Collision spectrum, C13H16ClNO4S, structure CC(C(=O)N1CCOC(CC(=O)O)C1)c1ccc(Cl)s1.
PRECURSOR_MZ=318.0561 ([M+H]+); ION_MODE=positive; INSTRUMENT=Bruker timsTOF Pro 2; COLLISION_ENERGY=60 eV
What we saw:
110.0186 100 C6H6S+
109.0108 68 C6H5S+
144.9876 65 C6H6ClS+
86.0600 15 C4H8NO+
101.0156 7
65.0389 5 C5H5+
112.0077 4
82.0644 3 C5H8N+
77.0389 3 C6H5+
88.0377 3 C3H6NO2+
84.0036 3 C4H4S+
66.0462 3 C5H6+
85.0285 2 C4H5O2+
Ion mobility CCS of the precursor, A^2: 167.8
